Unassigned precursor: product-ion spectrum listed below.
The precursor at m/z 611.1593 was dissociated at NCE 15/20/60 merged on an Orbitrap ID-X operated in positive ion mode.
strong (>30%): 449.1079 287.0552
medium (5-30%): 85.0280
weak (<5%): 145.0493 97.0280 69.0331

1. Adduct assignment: [M+H]+
2. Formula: C27H30O16
3. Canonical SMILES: O=c1c(OC2OC(CO)C(O)C(O)C2O)c(-c2ccc(O)cc2)oc2cc(OC3OC(CO)C(O)C(O)C3O)cc(O)c12
